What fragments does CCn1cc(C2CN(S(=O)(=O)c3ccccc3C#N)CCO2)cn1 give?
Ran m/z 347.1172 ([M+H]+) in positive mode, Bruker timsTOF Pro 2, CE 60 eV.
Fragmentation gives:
m/z;RelativeIntensity;assignment
150.1031;673;C8H12N3+
125.0716;999;C6H9N2O+
123.0920;530;C7H11N2+
122.0720;170;C6H8N3+
121.0765;248;C7H9N2+
120.0560;328;C6H6N3+
119.0606;150;C7H7N2+
109.0766;205;C6H9N2+
107.0608;284;C6H7N2+
102.0344;410;C7H4N+
97.0765;213;C5H9N2+
97.0402;377;C4H5N2O+
95.0609;516;C5H7N2+
93.0452;178;C5H5N2+
81.0455;241;C4H5N2+
80.0498;171;C5H6N+
